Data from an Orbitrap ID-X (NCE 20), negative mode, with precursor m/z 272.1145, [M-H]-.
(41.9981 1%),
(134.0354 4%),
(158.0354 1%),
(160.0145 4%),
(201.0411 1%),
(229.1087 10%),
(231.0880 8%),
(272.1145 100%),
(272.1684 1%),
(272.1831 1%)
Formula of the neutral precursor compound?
C13H15N5O2
Identify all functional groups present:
urea; pyridine; pyrrolidine
SMILES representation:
Cc1noc(-c2ccc(NC(=O)N3CCCC3)cn2)n1
